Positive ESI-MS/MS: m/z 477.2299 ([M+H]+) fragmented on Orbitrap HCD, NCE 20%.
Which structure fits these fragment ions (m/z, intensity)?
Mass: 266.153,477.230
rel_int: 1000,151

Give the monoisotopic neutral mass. 476.2231
Which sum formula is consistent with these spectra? C29H33ClN2O2
Label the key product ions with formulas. 266.153 C18H20NO+
Which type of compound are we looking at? Benzene and substituted derivatives / Diphenylmethanes
What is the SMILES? CN(C)C(=O)C(CCN1CCC(O)(c2ccc(Cl)cc2)CC1)(c1ccccc1)c1ccccc1
Which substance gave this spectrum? loperamide
